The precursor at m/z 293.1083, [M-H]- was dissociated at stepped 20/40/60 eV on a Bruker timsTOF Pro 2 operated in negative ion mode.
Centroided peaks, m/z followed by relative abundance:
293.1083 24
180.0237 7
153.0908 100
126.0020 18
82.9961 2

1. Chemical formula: C13H18N4O2S
2. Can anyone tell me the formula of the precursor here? C13H17N4O2S-
3. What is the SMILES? CC(C)(C)Cc1nnc(NCc2cc(C(N)=O)cs2)o1
4. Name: 5-({[5-(2,2-dimethylpropyl)-1,3,4-oxadiazol-2-yl]amino}methyl)thiophene-3-carboxamide
